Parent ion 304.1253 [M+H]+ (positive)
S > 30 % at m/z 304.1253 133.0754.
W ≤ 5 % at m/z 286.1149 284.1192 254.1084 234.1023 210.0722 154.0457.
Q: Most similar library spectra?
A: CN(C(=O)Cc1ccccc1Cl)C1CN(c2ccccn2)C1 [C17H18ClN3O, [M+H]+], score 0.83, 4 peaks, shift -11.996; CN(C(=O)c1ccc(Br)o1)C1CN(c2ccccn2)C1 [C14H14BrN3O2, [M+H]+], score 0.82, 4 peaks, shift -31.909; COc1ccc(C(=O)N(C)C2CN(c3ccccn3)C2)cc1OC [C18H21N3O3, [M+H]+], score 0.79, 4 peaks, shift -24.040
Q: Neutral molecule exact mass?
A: 303.1183
Q: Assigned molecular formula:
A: C16H15F2N3O
Q: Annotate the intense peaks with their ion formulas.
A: 286.1149 C16H14F2N3+; 254.1084 C15H13FN3+; 234.1023 C15H12N3+; 154.0457 C8H6F2N+; 133.0754 C8H9N2+
Q: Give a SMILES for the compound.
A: CN(C(=O)c1c(F)cccc1F)C1CN(c2ccccn2)C1
Q: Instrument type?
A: Orbitrap ID-X
Q: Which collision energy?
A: 20% (normalized)
